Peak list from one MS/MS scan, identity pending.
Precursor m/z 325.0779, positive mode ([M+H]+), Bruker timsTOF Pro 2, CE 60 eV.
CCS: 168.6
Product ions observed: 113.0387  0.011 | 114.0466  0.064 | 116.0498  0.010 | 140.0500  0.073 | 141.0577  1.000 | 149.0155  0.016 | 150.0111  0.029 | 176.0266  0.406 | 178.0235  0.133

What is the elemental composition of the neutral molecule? C15H17ClN2O2S. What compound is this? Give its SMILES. CC1CN(Cc2ccc(Cl)c3cccnc23)CCS1(=O)=O.
